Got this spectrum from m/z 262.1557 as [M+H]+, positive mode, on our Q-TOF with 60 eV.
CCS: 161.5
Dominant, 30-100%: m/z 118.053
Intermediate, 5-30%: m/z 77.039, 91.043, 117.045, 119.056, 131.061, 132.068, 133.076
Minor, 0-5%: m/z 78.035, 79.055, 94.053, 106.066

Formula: C14H19N3O2
Smiles: CCC1(C(=O)NC(c2ncccn2)C2CC2)COC1
